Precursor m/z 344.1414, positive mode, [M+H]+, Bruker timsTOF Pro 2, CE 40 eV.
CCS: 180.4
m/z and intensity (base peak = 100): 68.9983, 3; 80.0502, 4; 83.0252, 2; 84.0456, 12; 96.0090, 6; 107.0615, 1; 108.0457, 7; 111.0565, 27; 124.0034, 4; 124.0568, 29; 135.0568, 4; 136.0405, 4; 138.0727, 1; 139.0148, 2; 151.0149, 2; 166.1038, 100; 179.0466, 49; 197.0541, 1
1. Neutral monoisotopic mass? 343.1332
2. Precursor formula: C18H19FN3O3+
3. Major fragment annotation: 179.0466 C8H7N2O3+; 166.1038 C10H13FN+; 124.0568 C7H7FN+
4. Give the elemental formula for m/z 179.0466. C8H7N2O3+
5. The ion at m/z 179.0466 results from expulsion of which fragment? C10H12FN
6. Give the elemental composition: C18H18FN3O3
7. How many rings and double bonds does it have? 11
8. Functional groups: amide, benzene ring, pyrimidine, aryl fluoride
9. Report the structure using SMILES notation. CC1(C)CN(C(=O)c2c[nH]c(=O)n(C3CC3)c2=O)c2cc(F)ccc21
